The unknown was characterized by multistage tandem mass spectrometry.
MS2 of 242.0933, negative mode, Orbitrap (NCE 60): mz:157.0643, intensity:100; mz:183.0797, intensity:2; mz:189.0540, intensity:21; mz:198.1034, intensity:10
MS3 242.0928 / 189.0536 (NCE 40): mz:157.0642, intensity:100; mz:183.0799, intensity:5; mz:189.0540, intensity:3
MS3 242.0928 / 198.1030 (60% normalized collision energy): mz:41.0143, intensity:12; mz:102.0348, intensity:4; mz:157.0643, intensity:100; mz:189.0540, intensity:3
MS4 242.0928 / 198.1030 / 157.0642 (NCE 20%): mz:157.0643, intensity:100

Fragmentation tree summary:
C13H12N3O2-, minus CO2 gives C12H12N3-, minus C3H5 gives C9H7N3-
Q: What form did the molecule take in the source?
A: [M-H]-
Q: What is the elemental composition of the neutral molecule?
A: C13H13N3O2
Q: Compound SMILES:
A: O=C(O)C1CCc2nnc(-c3ccccc3)n2C1
Q: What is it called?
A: 3-phenyl-5H,6H,7H,8H-[1,2,4]triazolo[4,3-a]pyridine-6-carboxylic acid
